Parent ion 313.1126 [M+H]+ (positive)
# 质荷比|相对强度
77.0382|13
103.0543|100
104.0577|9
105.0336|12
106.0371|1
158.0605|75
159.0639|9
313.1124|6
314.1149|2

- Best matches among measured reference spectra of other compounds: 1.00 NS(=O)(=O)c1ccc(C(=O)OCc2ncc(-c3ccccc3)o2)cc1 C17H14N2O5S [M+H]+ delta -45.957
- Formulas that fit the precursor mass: C14H23Cl2FO2 (-1.9 ppm), C16H16N4OS (+2.7 ppm), C16H13FN4O2 (+9.8 ppm); 50 CHNOPSFCl formulas within 10 ppm
- Assigned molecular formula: C16H16N4OS
- Fragment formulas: 158.0605 C10H8NO+, 77.0382 C6H5+
- Indicative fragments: 77.0382 = phenyl
- Top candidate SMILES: Cc1nnc(SCc2ncc(-c3ccccc3)o2)n1C1CC1
- Compound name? 4-cyclopropyl-3-methyl-5-{[(5-phenyl-1,3-oxazol-2-yl)methyl]sulfanyl}-4H-1,2,4-triazole
- MS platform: Bruker timsTOF Pro 2
- Collision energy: stepped 20/40/60 eV
- CCS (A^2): 175.1
